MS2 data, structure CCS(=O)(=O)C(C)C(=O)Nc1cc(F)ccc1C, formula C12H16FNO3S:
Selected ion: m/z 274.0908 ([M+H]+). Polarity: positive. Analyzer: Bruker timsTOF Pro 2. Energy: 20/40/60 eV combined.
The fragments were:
77.006[61.0] C2H5OS+
83.029[4.5]
97.046[5.7] C6H6F+
109.046[13.0] C7H6F+
111.048[14.0]
124.056[39.2] C7H7FN+
126.072[81.7] C7H9FN+
135.048[4.6]
136.057[5.7] C8H7FN+
148.057[10.5] C9H7FN+
149.027[100.0] C5H9O3S+
152.052[13.5] C8H7FNO+
152.087[4.5] C9H11FN+
162.072[16.0] C10H9FN+
163.079[22.8]
181.090[20.0]
256.081[19.2] C12H15FNO2S+
274.091[12.0] C12H17FNO3S+
CCS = 156.0
